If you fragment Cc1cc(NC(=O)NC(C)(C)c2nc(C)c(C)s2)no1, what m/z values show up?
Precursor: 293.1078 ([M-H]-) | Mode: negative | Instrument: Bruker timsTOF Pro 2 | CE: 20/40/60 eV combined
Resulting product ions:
strong (>30%): 82.030 139.039
medium (5-30%): 97.028
weak (<5%): 293.108
CCS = 176.1
